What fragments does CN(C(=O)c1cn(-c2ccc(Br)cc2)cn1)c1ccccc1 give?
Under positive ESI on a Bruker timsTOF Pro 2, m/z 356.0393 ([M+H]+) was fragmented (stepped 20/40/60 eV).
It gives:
Dominant (30-100%): 248.966 [C10H6BrN2O+] | Intermediate (5-30%): 356.039 [C17H15BrN3O+] 142.053 [C9H6N2+] 170.049 [C10H6N2O+] 193.961 266.977 | Minor (0-5%): 181.961
CCS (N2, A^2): 175.7
